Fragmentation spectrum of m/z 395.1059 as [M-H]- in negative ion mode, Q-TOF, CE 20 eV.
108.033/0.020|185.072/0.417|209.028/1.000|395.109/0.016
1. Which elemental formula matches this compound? C21H20N2O4S
2. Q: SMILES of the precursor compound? CCCS(=O)(=O)c1ccccc1C(=O)Nc1ccc(Oc2ccccc2)cn1
